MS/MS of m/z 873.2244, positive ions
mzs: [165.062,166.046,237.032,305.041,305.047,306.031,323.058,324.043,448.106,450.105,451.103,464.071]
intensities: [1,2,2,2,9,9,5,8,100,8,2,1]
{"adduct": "[2M+Na]+", "formula": "C20H19N5O4S", "smiles": "O=C(CSc1nnc(-c2ccco2)n1-c1ccccc1)NC(=O)CN1CCCC1=O", "instrument": "Bruker timsTOF Pro 2", "collision_energy": "stepped 20/40/60 eV", "ccs": "280.6"}
